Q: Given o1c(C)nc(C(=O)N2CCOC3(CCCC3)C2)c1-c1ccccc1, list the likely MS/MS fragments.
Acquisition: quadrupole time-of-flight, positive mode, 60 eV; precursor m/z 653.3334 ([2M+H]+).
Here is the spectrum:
Peak: 247.1120 / 9.2
Peak: 247.1074 / 13.9 = C13H15N2O3+
Peak: 230.0826 / 5.9 = C13H12NO3+
Peak: 229.0978 / 37.7 = C13H13N2O2+
Peak: 205.0667 / 4.6
Peak: 204.0652 / 3.1 = C11H10NO3+
Peak: 186.0558 / 100.0 = C11H8NO2+
Peak: 185.0731 / 3.4
Peak: 158.0584 / 3.7 = C10H8NO+
Peak: 124.1124 / 11.7 = C8H14N+
Peak: 81.0689 / 2.1 = C6H9+
Collision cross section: 250.2
